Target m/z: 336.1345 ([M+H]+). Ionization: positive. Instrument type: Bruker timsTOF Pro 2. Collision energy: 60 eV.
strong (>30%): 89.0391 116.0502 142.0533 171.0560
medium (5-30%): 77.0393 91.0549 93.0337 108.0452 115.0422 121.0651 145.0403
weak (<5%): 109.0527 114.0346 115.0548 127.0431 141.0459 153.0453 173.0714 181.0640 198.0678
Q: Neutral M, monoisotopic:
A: 335.1270
Q: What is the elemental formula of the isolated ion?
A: C19H18N3O3+
Q: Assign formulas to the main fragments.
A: 171.0560 C10H7N2O+, 142.0533 C9H6N2+, 116.0502 C8H6N+, 89.0391 C7H5+, 77.0393 C6H5+
Q: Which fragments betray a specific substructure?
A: 77.0393 = phenyl
Q: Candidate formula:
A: C19H17N3O3
Q: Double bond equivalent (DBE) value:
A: 13
Q: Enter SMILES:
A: CCOc1ccc(NC(=O)c2nn(-c3ccccc3)ccc2=O)cc1
